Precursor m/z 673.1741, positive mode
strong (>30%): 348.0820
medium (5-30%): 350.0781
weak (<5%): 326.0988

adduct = [2M+Na]+
formula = C14H19N3O2S2
instrument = Bruker timsTOF Pro 2
collision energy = stepped 20/40/60 eV
ccs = 245.9
